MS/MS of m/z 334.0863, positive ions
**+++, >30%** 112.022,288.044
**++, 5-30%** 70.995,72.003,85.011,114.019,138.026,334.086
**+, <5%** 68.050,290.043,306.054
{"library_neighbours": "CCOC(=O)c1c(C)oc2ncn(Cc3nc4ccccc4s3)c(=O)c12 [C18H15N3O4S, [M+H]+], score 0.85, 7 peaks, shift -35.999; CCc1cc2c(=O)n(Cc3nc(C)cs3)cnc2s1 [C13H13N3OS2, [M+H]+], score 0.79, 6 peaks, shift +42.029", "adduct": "[M+H]+", "formula": "C15H15N3O4S", "smiles": "CCOC(=O)c1c(C)oc2ncn(Cc3nc(C)cs3)c(=O)c12", "instrument": "Bruker timsTOF Pro 2", "collision_energy": "stepped 20/40/60 eV", "ccs": "173.1"}
